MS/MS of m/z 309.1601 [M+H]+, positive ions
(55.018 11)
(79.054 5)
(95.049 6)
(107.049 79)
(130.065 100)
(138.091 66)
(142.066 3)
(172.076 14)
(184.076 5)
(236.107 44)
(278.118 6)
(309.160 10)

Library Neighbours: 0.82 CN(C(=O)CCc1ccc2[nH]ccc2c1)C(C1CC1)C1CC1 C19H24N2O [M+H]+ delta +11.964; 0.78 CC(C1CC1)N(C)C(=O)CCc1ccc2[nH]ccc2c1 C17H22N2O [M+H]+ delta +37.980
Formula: C19H20N2O2
Neutral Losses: CH5N (methylamine) to 278.118
Smiles: CN(Cc1cccc(O)c1)C(=O)CCc1c[nH]c2ccccc12
Instrument: Orbitrap ID-X
Collision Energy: NCE 20/30/60 merged
